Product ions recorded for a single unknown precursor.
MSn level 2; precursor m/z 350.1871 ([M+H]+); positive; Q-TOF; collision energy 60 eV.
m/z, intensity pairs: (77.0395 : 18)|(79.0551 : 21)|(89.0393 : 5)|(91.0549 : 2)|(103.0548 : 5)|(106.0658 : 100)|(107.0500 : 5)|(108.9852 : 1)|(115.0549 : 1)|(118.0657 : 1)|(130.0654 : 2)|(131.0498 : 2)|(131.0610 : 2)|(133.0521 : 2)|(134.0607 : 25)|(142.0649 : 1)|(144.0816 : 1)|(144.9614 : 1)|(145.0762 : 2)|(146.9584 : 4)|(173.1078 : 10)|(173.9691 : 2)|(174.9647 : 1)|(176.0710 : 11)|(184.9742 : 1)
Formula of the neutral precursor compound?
C21H23N3O2
Q: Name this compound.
N-{[3-(4-cyclopropyl-1,2,3,4-tetrahydroquinoxaline-1-carbonyl)phenyl]methyl}acetamide
Best-matching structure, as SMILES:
CC(=O)NCc1cccc(C(=O)N2CCN(C3CC3)c3ccccc32)c1
